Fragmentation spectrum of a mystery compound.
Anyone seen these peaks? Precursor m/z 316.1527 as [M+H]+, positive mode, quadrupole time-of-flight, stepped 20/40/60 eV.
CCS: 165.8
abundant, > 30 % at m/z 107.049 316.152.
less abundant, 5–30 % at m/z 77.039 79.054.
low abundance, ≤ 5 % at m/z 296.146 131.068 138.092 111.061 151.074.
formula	C16H20F3NO2
smiles	CN(Cc1cccc(O)c1)C(=O)C1CCCCC1C(F)(F)F
